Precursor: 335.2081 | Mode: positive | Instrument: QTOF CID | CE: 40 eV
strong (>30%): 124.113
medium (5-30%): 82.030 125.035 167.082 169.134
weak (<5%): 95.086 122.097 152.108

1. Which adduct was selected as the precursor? [M+H]+
2. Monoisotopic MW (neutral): 334.2005
3. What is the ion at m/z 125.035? C5H5N2O2+
4. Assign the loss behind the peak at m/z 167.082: C9H16N2O
5. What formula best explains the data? C17H26N4O3
6. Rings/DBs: 7
7. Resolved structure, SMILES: C1CNC2CCCCC12C(=O)NCc1cn(C(C)C)c(=O)[nH]c1=O
